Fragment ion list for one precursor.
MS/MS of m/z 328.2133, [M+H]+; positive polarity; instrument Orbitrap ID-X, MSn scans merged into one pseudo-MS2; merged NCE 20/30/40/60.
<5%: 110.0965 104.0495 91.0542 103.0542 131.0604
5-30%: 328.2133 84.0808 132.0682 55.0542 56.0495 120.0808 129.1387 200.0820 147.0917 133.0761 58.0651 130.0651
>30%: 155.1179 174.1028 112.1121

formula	C18H25N5O
smiles	CCN1CCC(NC(=O)Nc2ccnn2-c2ccccc2C)CC1
